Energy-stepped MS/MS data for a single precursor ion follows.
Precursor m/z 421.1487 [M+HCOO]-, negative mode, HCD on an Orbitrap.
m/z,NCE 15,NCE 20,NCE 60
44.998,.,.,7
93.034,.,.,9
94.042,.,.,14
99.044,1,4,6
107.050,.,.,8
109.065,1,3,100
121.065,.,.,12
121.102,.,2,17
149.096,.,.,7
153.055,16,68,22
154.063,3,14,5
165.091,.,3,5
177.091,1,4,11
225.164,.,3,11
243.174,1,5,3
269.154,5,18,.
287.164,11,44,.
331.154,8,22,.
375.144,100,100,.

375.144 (C20H23O7-) is most intense at low collision energy but is overtaken by 109.065 (C7H9O-) at high collision energy.
1. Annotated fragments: 375.144 C20H23O7-, 331.154 C19H23O5-, 287.164 C18H23O3-, 269.154 C18H21O2-, 177.091 C11H13O2-, 154.063 C8H10O3-, 153.055 C8H9O3-, 121.102 C9H13-
2. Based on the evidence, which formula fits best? C20H24O7
3. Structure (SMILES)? C1CC2C(C)(C=CC=C(C)C(=O)O)OC(=O)C13CC=C(C(=O)O)CCC23O
4. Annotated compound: Demethoxydeacetoxypseudolaric acid b
